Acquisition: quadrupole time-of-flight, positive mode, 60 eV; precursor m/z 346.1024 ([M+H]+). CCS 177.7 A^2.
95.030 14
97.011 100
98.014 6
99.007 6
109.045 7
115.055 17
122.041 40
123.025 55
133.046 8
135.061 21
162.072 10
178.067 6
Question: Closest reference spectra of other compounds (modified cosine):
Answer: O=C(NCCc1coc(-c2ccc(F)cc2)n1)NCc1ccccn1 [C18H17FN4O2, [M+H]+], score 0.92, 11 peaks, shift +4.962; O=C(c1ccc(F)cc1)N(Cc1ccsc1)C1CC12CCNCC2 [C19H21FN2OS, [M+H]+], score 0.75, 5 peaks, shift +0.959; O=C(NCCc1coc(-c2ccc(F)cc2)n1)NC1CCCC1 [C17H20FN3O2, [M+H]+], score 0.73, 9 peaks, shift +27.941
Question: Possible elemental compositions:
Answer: C17H16FN3O2S (+1.2 ppm), C14H17F2N3O3S (-2.2 ppm), C19H14F3NO2 (-7.4 ppm), C11H21ClFN3O4S (+7.5 ppm); 81 CHNOPSFCl formulas within 10 ppm
Question: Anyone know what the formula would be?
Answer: C17H16FN3O2S
Question: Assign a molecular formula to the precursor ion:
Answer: C17H17FN3O2S+
Question: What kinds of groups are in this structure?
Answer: urea, benzene ring, thiophene, aryl fluoride
Question: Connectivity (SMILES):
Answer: O=C(NCCc1coc(-c2ccc(F)cc2)n1)NCc1cccs1
